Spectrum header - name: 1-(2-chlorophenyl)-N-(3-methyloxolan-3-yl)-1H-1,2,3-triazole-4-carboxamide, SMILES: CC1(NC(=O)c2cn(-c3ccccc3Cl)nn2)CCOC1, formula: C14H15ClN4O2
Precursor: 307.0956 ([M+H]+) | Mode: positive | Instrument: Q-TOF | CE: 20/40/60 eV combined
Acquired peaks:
- 85.0658 | 98 C5H9O+
- 111.0002 | 107 C6H4Cl+
- 117.0581 | 214
- 123.0001 | 146
- 132.0689 | 66
- 150.0114 | 341
- 152.0270 | 258
- 177.0217 | 91
- 178.0058 | 999
- 195.0323 | 119
- 223.0385 | 107 C9H8ClN4O+
- 307.0961 | 584 C14H16ClN4O2+
